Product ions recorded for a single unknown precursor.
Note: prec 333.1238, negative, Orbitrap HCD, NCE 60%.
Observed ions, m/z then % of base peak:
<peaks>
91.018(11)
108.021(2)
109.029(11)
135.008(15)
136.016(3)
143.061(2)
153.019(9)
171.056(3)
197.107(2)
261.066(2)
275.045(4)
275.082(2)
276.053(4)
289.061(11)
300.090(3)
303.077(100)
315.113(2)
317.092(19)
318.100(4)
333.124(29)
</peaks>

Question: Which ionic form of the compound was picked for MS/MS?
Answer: [M-H]-
Question: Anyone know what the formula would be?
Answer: C20H18N2O3
Question: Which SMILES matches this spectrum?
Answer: CC(C)c1oc2cc(O)ccc2c(=O)c1-c1nc2ccccc2n1C
